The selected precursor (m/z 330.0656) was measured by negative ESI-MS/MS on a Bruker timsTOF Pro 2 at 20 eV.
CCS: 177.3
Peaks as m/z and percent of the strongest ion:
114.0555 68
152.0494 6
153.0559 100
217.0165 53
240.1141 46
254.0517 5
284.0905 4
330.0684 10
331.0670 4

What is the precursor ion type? [M-H]-
What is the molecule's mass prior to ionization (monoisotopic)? 331.0726
What's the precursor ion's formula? C13H16NO7S-
Fragment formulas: 254.0517 C11H12NO4S-; 153.0559 C8H9O3-; 114.0555 C5H8NO2-
Fragment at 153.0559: C8H9O3-
Fragment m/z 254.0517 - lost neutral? C2H4O3
Suggest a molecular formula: C13H17NO7S
Double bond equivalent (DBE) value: 6
Structural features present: carboxylic acid, ester, methoxy, sulfonamide, pyrrolidine, furan
SMILES: COC(=O)c1c(C)oc(C)c1S(=O)(=O)N1CCCC1C(=O)O
What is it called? 1-{[4-(methoxycarbonyl)-2,5-dimethylfuran-3-yl]sulfonyl}pyrrolidine-2-carboxylic acid
